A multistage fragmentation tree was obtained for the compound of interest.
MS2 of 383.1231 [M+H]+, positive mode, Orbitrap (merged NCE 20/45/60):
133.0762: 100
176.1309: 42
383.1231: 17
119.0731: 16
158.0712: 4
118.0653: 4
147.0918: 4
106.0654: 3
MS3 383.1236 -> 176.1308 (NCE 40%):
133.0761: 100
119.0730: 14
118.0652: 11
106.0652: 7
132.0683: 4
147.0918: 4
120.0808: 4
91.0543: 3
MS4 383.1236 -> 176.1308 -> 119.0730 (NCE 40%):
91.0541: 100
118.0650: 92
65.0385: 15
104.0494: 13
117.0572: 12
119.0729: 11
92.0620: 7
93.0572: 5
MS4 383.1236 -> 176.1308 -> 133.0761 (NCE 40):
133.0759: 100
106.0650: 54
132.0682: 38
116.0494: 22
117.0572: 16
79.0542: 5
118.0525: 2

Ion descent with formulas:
C18H21F2N2O3S+ -(C7H5F2O3S)-> C11H16N2+ -(C3H7N)-> C8H9N+
C18H21F2N2O3S+ -(C7H5F2O3S)-> C11H16N2+ -(C3H7)-> C8H9N2+
What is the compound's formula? C18H20F2N2O3S
Structural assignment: CCCN1Cc2cccc(NS(=O)(=O)c3ccccc3OC(F)F)c2C1
